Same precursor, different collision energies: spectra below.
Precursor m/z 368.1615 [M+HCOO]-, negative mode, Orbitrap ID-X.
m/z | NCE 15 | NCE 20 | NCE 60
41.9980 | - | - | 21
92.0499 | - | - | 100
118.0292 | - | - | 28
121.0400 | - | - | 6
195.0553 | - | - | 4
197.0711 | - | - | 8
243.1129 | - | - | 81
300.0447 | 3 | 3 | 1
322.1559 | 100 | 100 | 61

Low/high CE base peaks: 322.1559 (C19H20N3O2-) / 92.0499 (C6H6N-).
Formula	C19H21N3O2
Smiles	c1cncc(C(=O)Nc2cccc(C(=O)NC3CCCCC3)c2)c1
